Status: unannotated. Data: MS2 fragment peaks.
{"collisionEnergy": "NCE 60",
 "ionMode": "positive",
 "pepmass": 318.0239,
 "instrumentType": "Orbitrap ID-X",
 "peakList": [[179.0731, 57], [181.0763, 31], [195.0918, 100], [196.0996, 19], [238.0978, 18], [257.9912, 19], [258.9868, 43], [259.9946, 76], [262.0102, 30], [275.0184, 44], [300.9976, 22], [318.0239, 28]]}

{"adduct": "[M+H]+", "formula": "C14H12BrN3O", "smiles": "Nc1ncc(Br)cc1-c1ccc2c(c1)CCNC2=O"}
